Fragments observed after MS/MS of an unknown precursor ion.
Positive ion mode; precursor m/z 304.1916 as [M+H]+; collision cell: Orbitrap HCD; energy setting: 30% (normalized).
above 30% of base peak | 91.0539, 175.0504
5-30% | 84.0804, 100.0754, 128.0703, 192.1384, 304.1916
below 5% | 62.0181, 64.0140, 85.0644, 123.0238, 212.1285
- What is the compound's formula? C18H25NO3
- Output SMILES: O=C(C1CCCOC1)N1CCC(OCc2ccccc2)CC1
